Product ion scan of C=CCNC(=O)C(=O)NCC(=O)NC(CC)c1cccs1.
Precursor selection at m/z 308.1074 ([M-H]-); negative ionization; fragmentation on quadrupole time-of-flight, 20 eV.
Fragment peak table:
Peak m/z	82.9957	113.0721	139.0505	141.0669	163.0870	197.0753	223.0548	225.0714	308.1082
int	4	11	2	12	2	68	100	9	48
ion	C4H3S-	C5H9N2O-	C6H7N2O2-	C6H9N2O2-	-	C9H13N2OS-	C10H11N2O2S-	C10H13N2O2S-	C14H18N3O3S-
CCS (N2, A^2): 177.4
